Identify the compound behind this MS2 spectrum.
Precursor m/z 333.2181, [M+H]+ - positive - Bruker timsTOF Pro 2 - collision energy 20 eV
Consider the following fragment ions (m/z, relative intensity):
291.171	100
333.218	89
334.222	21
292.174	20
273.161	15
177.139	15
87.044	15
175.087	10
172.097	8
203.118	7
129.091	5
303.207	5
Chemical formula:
C19H28N2O3
Output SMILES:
CC(C)OC1(C(=O)N2CCCN(c3ccccc3)CC2)CCOC1
